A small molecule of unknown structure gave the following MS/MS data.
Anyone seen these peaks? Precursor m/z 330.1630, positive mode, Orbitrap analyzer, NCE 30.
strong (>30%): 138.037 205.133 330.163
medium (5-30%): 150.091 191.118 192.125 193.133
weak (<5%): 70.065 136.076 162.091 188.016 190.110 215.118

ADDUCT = [M+H]+
FORMULA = C18H23N3OS
GROUPS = methoxy; tertiary amine; aniline nitrogen; benzene ring; piperazine; thiazole
SMILES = COc1ccccc1N1CCN(Cc2nc3c(s2)CCC3)CC1
